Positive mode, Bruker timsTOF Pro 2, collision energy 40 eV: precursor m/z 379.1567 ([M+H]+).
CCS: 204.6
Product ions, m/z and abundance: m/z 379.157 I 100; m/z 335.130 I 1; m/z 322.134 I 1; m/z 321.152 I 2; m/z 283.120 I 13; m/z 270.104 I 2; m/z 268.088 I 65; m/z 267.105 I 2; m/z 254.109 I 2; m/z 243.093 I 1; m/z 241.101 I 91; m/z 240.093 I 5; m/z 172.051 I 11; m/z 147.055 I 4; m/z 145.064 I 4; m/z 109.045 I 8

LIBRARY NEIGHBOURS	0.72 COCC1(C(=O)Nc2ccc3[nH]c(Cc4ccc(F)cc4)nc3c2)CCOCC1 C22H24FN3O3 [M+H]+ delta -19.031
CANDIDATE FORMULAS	C21H19FN4O2 (+0.6 ppm), C13H29ClFN2O5P (+2.0 ppm), C11H29Cl2N6O2P (+7.3 ppm); 112 CHNOPSFCl formulas within 10 ppm
FORMULA	C21H19FN4O2
FRAGMENTS	283.120 C15H15N4O2+, 268.088 C15H11FN3O+, 240.093 C14H11FN3+, 172.051 C9H6N3O+, 109.045 C7H6F+
RDBE	14
SMILES	N#CC1(C(=O)Nc2ccc3[nH]c(Cc4ccc(F)cc4)nc3c2)CCOCC1
NAME	4-cyano-N-{2-[(4-fluorophenyl)methyl]-1H-1,3-benzodiazol-5-yl}oxane-4-carboxamide
